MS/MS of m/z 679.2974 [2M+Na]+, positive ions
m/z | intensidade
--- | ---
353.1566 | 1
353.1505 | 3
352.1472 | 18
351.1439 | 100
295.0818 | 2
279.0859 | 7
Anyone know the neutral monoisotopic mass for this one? 328.1535. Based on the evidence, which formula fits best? C17H20N4O3. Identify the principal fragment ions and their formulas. 351.1439 C17H20N4NaO3+. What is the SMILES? COC1CN(C(=O)c2ccccc2OC2CC2)CC1c1c[nH]nn1. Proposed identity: 4-[(3S,4S)-1-(2-cyclopropoxybenzoyl)-4-methoxypyrrolidin-3-yl]-1H-1,2,3-triazole. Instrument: Bruker timsTOF Pro 2. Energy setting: 60 eV. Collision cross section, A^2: 244.8.
